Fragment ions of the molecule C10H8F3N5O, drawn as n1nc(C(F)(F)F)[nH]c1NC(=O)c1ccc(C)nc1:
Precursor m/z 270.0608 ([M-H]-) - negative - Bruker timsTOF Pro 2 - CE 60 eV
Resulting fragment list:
MAJOR	177.003
MODERATE	92.050 160.051
MINOR	68.995
